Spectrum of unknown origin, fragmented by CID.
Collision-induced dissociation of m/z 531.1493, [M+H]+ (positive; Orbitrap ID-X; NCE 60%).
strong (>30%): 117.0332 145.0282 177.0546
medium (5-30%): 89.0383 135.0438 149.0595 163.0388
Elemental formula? C26H26O12. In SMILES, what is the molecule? COc1cc(C=CC(=O)OC2CC(O)(C(=O)O)CC(O)C2OC(=O)C=Cc2ccc(O)c(O)c2)ccc1O. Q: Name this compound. 4-Caffeoyl-5-feruloylquinic acid.
